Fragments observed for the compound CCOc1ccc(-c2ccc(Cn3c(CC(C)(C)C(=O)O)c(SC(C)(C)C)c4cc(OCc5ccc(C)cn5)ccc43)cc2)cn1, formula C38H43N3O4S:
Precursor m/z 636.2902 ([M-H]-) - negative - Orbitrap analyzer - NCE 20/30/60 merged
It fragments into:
89.0425   26; 231.0718   71; 337.1366   35; 372.0928   13; 401.1325   11; 407.1395   12; 429.1629   72; 455.1418   18; 546.1847   14; 551.1632   12; 561.2081   14; 636.2885   100
